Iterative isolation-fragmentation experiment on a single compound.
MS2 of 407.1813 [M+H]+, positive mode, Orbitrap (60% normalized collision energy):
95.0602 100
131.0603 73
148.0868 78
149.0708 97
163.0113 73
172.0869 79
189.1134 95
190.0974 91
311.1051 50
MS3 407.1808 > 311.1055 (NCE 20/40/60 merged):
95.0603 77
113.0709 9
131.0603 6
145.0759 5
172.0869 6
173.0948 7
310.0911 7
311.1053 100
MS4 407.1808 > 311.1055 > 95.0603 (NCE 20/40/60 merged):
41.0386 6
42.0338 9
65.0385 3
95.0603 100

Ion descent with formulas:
C19H22F3N6O+ -(C4H10F2)-> C15H12FN6O+ -(C10H5FN4O)-> C5H7N2+
State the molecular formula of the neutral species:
C19H21F3N6O
Report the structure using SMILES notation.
c1(C)cc(C)n(-c2ccc(NC(=O)c3cnn(C(C)(C)C)c3C(F)(F)F)cn2)n1
